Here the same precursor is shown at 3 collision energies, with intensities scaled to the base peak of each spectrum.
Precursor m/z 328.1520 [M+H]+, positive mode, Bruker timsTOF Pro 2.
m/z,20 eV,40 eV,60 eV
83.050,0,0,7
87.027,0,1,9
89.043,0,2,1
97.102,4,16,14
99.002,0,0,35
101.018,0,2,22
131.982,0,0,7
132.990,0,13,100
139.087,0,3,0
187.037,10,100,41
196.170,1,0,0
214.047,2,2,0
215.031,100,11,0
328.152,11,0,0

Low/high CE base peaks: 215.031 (C8H11N2OS2+) / 132.990 (C3H5N2S2+).
Fragments	215.031 C8H11N2OS2+; 187.037 C7H11N2S2+; 132.990 C3H5N2S2+; 101.018 C3H5N2S+; 99.002 C3H3N2S+; 97.102 C7H13+
Formula	C15H25N3OS2
Smiles	Cc1nnc(SC(C(=O)NC2CCCCCC2)C(C)C)s1
